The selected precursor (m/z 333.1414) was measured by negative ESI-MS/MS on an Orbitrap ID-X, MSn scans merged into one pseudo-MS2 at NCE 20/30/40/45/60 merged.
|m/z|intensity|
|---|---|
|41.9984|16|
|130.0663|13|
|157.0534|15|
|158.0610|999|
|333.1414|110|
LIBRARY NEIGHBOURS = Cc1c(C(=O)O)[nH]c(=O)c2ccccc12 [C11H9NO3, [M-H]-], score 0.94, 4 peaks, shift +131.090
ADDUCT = [M-H]-
NEUTRAL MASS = 334.1493
FORMULA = C18H20F2N2O2
FRAGMENTS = 158.0610 C10H8NO-
SMILES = Cc1c(C(=O)NC2CCC(C(F)F)CC2)[nH]c(=O)c2ccccc12
